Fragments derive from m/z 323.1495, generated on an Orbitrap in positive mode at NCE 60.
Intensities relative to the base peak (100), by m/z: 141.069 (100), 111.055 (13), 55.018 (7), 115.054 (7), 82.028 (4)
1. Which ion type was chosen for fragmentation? [M+H]+
2. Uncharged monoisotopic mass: 322.1430
3. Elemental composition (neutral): C18H18N4O2
4. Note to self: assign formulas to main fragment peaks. 141.069 C11H9+; 111.055 C5H7N2O+; 82.028 C4H4NO+; 55.018 C3H3O+
5. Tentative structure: Cc1noc(C2CN(C(=O)NCc3cccc4ccccc34)C2)n1
